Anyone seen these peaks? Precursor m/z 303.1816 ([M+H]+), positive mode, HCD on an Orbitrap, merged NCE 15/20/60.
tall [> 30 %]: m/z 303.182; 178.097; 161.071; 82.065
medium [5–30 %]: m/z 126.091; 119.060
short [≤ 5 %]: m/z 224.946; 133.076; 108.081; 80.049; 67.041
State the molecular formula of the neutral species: C16H22N4O2
Structural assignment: O=C(CCC1CCNC1)NCCn1c(=O)[nH]c2ccccc21
